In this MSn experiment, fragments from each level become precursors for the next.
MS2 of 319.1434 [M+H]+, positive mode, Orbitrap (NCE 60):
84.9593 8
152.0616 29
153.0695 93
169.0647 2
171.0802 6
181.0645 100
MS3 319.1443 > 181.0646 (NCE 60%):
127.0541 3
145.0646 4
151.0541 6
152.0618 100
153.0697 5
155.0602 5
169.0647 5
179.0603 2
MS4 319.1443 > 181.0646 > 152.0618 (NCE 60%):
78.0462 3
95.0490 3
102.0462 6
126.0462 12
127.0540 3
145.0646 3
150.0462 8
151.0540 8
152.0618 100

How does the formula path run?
C20H19N2O2+ -(C7H10N2O)-> C13H9O+ -(CHO)-> C12H8+
{"formula": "C20H18N2O2", "smiles": "O=C(Nc1onc2c1CCCC2)c1ccc(-c2ccccc2)cc1"}
